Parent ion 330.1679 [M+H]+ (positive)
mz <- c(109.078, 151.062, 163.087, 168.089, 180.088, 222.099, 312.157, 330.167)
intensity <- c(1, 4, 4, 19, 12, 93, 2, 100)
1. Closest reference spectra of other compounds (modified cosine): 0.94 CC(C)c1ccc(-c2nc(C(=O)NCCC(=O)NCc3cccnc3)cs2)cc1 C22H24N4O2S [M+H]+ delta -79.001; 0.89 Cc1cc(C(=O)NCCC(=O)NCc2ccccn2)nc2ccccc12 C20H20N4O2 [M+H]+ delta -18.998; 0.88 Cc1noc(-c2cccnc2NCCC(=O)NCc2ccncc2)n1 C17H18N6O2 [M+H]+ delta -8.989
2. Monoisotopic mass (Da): 329.1600
3. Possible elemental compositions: C13H28ClNO6 (+0.3 ppm), C12H20FN7O3 (-1.6 ppm), C15H19N7O2 (+1.8 ppm), C20H21F2NO (+4.6 ppm), C10H25FN5O4P (-6.7 ppm); 40 CHNOPSFCl formulas within 10 ppm
4. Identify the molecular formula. C15H19N7O2
5. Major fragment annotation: 222.099 C9H12N5O2+, 180.088 C7H10N5O+, 168.089 C6H10N5O+, 163.087 C9H11N2O+, 151.062 C6H7N4O+
6. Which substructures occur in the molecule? amide; pyridine
7. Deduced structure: O=C(CCNC(=O)c1nc2n(n1)CCCN2)NCc1cccnc1
8. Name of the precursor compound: N-[(pyridin-3-yl)methyl]-3-({4H,5H,6H,7H-[1,2,4]triazolo[1,5-a]pyrimidin-2-yl}formamido)propanamide
9. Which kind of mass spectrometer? Bruker timsTOF Pro 2
10. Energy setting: 20 eV
11. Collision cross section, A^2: 245.9
